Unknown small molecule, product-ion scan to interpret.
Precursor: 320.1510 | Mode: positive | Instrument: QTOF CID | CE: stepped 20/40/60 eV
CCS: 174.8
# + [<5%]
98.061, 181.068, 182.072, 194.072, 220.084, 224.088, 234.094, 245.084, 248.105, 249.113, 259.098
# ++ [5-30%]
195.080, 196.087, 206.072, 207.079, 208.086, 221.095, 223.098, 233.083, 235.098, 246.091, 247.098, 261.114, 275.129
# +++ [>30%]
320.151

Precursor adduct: [M+H]+. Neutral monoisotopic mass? 319.1433. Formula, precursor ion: C18H18N5O+. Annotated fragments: 275.129 C17H15N4+, 261.114 C16H13N4+, 247.098 C15H11N4+, 235.098 C14H11N4+, 223.098 C13H11N4+. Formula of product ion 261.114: C16H13N4+. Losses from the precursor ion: CH3NO (formamide (or NH3 + CO)) to 275.129. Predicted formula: C18H17N5O. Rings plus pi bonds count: 13. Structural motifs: amide, aniline nitrogen, nitrile, benzene ring, pyridine, pyrrolidine, imidazole. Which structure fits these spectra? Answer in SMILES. Cc1cc(N2CCCC2C(N)=O)n2c(nc3ccccc32)c1C#N.
